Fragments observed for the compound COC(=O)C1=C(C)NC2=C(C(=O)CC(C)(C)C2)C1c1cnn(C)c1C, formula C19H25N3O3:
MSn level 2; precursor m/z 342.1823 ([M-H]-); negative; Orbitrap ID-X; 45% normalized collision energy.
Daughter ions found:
95.061:15 152.071:3 164.071:4 170.097:3 176.107:4 187.099:2 188.107:8 204.102:2 214.087:2 228.102:5 230.081:4 231.089:3 246.113:100 292.146:2 310.155:9 342.182:23
